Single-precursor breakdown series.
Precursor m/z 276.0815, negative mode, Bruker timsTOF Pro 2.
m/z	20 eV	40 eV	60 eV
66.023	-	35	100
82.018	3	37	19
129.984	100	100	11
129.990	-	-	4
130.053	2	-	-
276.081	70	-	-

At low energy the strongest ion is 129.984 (C3H2N2O2S-), but at high energy 66.023 (C3H2N2-) outgrows it.
1. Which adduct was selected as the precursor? [M-H]-
2. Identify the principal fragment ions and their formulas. 129.984 C3H2N2O2S-, 66.023 C3H2N2-
3. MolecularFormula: C13H15N3O2S
4. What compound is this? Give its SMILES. CC1Cc2ccccc2N(S(=O)(=O)c2cn[nH]c2)C1
